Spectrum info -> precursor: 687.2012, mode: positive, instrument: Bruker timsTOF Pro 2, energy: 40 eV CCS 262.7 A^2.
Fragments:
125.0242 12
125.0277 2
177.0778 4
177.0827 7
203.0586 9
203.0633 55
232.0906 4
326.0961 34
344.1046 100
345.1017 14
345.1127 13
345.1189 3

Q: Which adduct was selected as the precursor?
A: [2M+H]+
Q: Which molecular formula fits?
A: C17H14FN3O4
Q: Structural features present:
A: carboxylic acid; amide; benzene ring; furan; pyrazole; aryl fluoride
Q: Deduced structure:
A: Cc1c(C(=O)NCc2ccc(C(=O)O)o2)cnn1-c1ccc(F)cc1
